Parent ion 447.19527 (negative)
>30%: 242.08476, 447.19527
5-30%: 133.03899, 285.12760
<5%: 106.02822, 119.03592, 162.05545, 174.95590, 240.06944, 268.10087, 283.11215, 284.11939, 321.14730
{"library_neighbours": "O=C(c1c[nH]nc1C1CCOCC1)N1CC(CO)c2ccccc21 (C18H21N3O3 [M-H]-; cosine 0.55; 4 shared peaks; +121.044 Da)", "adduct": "[M-H]-", "neutral_mass": "448.2023", "formula": "C24H25FN6O2", "fragments": "321.14730 C17H17N6O-; 242.08476 C12H9FN5-; 133.03899 C5H3N5-", "groups": "amide, benzene ring, pyrazole, pyrimidine, aryl fluoride", "smiles": "CC(C)Oc1ccc(C(=O)NCCn2ncc3c(NCc4ccc(F)cc4)ncnc32)cc1", "instrument": "Orbitrap ID-X", "collision_energy": "stepped or merged NCE 20/45/60"}
